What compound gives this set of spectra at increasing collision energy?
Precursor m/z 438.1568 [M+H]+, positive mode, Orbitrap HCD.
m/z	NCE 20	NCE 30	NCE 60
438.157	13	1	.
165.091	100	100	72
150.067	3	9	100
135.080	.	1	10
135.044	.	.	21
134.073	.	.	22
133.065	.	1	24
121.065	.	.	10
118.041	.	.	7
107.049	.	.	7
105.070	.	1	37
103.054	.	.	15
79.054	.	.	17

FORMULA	C22H20FN5O4
SMILES	COc1ccc(CCNc2ncc3c(=O)n(-c4cccc(F)c4)c(=O)[nH]c3n2)cc1OC
